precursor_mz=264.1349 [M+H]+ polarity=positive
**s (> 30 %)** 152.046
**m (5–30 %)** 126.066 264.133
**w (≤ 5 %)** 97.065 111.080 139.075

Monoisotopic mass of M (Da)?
263.1270
Possible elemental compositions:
C10H18FN3O4 (-1.9 ppm), C13H17N3O3 (+2.4 ppm), C12H22ClNO3 (-4.6 ppm); 11 CHNOPSFCl formulas within 10 ppm
Candidate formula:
C13H17N3O3
Ion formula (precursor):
C13H18N3O3+
Top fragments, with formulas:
152.046 C6H6N3O2+, 126.066 C5H8N3O+
For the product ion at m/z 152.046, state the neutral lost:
C7H12O
Q: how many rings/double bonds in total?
7
Resolved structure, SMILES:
Cc1cc(NC(=O)C2CCOC2C2CC2)nc(=O)[nH]1
State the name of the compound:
rac-(2R,3S)-2-cyclopropyl-N-(6-methyl-2-oxo-1,2-dihydropyrimidin-4-yl)oxolane-3-carboxamide
Instrument:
Bruker timsTOF Pro 2
Collision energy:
20 eV
CCS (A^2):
163.9
